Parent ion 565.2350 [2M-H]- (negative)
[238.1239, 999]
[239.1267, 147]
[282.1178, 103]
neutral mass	283.1208
formula	C17H17NO3
smiles	c1ccc(NC(=O)Cc2ccc(C)cc2)cc1CC(=O)O
instrument	Bruker timsTOF Pro 2
collision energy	20 eV
ccs	225.2
